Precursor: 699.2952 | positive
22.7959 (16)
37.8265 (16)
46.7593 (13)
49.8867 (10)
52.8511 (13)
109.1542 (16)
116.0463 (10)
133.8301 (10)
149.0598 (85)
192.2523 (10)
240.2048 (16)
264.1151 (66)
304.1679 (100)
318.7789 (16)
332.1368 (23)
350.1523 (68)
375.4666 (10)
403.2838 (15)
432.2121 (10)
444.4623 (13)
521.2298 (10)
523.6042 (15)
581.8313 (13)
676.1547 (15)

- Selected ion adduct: [2M+H]+
- Formula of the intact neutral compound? C20H19N3O3
- Ion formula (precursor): C40H39N6O6+
- Top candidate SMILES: COC(C)C(=O)Nc1cccc(NC(=O)c2ccc3ccccc3n2)c1
- Identified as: N-[3-(2-methoxypropanamido)phenyl]quinoline-2-carboxamide
- MS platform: Bruker timsTOF Pro 2
- Energy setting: 60 eV
- CCS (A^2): 250.1
